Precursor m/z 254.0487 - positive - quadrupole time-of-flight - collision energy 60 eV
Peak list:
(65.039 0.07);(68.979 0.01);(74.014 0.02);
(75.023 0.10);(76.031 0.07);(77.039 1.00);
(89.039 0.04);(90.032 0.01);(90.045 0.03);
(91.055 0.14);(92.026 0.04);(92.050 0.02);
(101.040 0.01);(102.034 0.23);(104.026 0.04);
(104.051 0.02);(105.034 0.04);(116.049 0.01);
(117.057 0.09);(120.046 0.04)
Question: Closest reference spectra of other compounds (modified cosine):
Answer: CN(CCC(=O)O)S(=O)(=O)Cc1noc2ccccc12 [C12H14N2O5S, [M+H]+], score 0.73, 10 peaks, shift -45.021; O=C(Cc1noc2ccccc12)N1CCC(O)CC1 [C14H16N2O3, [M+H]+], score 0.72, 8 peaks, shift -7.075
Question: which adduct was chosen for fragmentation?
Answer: [M+H-H2O]+
Question: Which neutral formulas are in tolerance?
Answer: C11H11ClFN3O2 (-1.5 ppm), C11H13NO5S (+2.0 ppm), C12H6FN5O2 (+5.3 ppm), C9H16ClFNO3P (-7.6 ppm); 31 CHNOPSFCl formulas within 10 ppm
Question: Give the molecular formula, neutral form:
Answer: C11H13NO5S
Question: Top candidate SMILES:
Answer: O=C(O)c1ccccc1S(=O)(=O)N1CCOCC1
